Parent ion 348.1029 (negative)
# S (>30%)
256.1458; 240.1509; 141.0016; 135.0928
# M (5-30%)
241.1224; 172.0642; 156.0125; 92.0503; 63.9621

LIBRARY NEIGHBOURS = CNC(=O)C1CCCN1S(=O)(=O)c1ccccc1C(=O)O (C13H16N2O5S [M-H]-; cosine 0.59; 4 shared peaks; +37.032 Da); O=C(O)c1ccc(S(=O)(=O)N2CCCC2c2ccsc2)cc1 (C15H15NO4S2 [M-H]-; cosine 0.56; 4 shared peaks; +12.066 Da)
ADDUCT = [M-H]-
FORMULA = C16H19N3O4S
RDBE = 9
SMILES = c1cccc(S(=O)(=O)N2CCC(c3nc(C(=O)O)c(C)[nH]3)CC2)c1
INSTRUMENT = Orbitrap ID-X
COLLISION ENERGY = 45% (normalized)
